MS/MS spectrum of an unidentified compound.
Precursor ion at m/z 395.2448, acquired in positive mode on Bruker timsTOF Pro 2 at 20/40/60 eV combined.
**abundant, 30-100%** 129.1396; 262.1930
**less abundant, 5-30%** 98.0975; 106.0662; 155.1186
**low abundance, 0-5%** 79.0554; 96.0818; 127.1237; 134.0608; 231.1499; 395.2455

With [M+H]+ as the ion type, we get M = 395.2448 - 1.0073 = 394.2375.
Formula: C23H30N4O2, +1.6 ppm, RDBE 11 (one of 45 candidates at 10 ppm).
Here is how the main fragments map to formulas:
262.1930 C15H24N3O+, loss of C8H7NO
155.1186 C8H15N2O+, loss of C15H16N2O
129.1396 C7H17N2+, loss of C16H14N2O2
106.0662 C7H8N+, loss of C16H23N3O2
98.0975 C6H12N+, loss of C17H19N3O2
96.0818 C6H10N+, loss of C17H21N3O2
Substructure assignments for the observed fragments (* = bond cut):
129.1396 *N(C)CC1CCCN(*)C1
98.0975 *CC1CCCN(*)C1
96.0818 *CC1CCCN(*)C1
All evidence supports C23H30N4O2 with the connectivity c1(C2CC2)cc[nH]c1C(=O)N1CCCC(CN(C)C(=O)c2[nH]ccc2C2CC2)C1.
